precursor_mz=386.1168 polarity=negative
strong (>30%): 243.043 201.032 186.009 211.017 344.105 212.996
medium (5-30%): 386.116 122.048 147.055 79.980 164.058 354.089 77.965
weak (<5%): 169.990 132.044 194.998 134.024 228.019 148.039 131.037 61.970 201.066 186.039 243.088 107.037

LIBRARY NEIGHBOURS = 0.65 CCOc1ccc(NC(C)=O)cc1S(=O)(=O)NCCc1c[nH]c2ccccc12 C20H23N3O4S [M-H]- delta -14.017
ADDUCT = [M-H]-
CANDIDATE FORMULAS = C14H19ClF5N5 (-2.2 ppm), C10H20F2N7O5P (+2.4 ppm), C19H21N3O4S (-3.1 ppm), C14H24ClF6NS (+4.8 ppm); 63 CHNOPSFCl formulas within 5 ppm
FORMULA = C19H21N3O4S
SMILES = c1cc(S(=O)(=O)NCCc2c[nH]c3ccccc23)cc(NC(C)=O)c1OC
INSTRUMENT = Orbitrap ID-X
COLLISION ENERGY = merged NCE 20/30/60
